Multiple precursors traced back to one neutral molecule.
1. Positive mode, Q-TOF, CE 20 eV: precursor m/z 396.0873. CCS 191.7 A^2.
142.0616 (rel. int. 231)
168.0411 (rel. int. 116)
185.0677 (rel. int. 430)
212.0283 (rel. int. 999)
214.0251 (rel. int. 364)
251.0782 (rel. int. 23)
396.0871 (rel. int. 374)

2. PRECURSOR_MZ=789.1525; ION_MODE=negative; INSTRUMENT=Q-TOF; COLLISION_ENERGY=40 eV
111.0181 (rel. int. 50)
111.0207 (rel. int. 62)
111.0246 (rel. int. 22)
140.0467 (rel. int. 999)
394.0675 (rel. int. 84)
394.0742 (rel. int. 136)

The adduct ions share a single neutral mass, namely 395.0800 from 396.0873 as [M+H]+, 395.0799 from 789.1525 as [2M-H]-.
Question: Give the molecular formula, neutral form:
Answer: C16H15ClFN5O4
Question: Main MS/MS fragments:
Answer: from the [2M-H]- precursor, 140.0467 C5H6N3O2-; 111.0181 C4H3N2O2-
Question: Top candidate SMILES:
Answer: Fc1cc(N2CC(NC(=O)N3CC4(C3)NC(=O)NC4=O)CC2=O)ccc1Cl
